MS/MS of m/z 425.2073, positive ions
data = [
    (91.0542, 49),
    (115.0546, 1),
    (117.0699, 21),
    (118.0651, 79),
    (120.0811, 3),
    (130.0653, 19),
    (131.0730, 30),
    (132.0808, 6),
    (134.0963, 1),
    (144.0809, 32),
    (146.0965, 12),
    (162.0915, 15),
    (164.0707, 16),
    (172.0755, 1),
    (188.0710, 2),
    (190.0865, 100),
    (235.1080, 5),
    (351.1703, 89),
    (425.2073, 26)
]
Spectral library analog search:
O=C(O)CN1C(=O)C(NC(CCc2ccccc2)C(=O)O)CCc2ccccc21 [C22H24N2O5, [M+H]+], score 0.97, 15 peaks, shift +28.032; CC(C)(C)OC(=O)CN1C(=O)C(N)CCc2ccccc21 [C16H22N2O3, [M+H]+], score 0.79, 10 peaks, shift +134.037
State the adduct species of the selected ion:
[M+H]+
Q: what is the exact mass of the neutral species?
424.1998
Formulas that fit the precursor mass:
C24H28N2O5 (+0.5 ppm), C14H26F2N8O5 (+1.4 ppm), C11H31Cl2FN10O2 (+1.8 ppm); 64 CHNOPSFCl formulas within 5 ppm
Formula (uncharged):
C24H28N2O5
What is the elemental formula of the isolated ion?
C24H29N2O5+
Exercise: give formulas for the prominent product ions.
351.1703 C21H23N2O3+; 190.0865 C11H12NO2+; 144.0809 C10H10N+; 131.0730 C9H9N+; 130.0653 C9H8N+; 118.0651 C8H8N+; 117.0699 C9H9+; 91.0542 C7H7+
Which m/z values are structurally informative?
91.0542 = benzyl/tropylium
Double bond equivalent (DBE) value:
12
Functional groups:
carboxylic acid; ester; lactam; secondary amine; benzene ring
Tentative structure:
CCOC(=O)C(CCc1ccccc1)NC1CCc2ccccc2N(CC(=O)O)C1=O
Name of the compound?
benazepril
Instrument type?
Orbitrap ID-X
CE:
NCE 20/30/60 merged
